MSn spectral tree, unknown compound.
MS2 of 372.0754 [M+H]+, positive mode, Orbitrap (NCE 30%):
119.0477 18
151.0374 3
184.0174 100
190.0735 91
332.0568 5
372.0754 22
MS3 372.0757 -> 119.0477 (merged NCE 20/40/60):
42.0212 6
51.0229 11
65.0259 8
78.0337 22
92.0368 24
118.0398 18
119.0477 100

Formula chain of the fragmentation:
C16H14N5O4S+ -(C10H9N2O4S)-> C6H5N3+
Formula: C16H13N5O4S
Smiles: N#CCN(c1ccc2c(c1)OCCO2)S(=O)(=O)c1ccc2nncn2c1
Name: N-(CYANOMETHYL)-N-(2,3-DIHYDRO-1,4-BENZODIOXIN-6-YL)-[1,2,4]TRIAZOLO[4,3-A]PYRIDINE-6-SULFONAMIDE
